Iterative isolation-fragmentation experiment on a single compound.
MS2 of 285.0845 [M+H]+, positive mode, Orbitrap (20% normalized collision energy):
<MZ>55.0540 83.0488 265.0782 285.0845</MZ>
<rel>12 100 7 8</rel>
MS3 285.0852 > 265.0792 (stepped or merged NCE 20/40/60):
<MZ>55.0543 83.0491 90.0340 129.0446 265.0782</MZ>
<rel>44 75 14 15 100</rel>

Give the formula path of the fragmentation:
C13H12F3N2O2+ -(FH)-> C13H11F2N2O2+
Formula: C13H11F3N2O2. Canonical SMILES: C1(C)CC1c1nc(-c2ccccc2OC(F)(F)F)no1. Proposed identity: 5-(2-methylcyclopropyl)-3-[2-(trifluoromethoxy)phenyl]-1,2,4-oxadiazole.
